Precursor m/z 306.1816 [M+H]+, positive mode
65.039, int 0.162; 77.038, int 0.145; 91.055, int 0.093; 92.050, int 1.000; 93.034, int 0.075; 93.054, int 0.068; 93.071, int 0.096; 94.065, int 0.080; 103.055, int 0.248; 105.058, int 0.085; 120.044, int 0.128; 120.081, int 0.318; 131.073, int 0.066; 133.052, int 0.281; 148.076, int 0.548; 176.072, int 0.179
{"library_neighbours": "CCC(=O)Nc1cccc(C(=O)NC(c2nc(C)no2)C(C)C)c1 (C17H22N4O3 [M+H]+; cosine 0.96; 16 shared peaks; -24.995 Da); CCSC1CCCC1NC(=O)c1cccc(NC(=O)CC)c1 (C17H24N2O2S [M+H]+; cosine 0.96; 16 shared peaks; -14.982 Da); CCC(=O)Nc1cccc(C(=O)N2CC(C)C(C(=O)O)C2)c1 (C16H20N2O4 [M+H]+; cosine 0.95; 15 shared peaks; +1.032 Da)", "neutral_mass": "305.1739", "candidate_formulas": "C16H23N3O3 (+1.3 ppm), C14H25F2N3S (+2.0 ppm), C13H24FN3O4 (-2.5 ppm), C13H27N3O3S (-9.8 ppm); 15 CHNOPSFCl formulas within 10 ppm", "formula": "C16H23N3O3", "fragments": "176.072 C10H10NO2+; 148.076 C9H10NO+; 133.052 C8H7NO+; 120.081 C8H10N+; 92.050 C6H6N+", "smiles": "CCC(=O)Nc1cccc(C(=O)NCC2CN(C)CCO2)c1", "name": "N-[(4-methylmorpholin-2-yl)methyl]-3-propanamidobenzamide", "instrument": "Bruker timsTOF Pro 2", "collision_energy": "60 eV", "ccs": "177.4"}
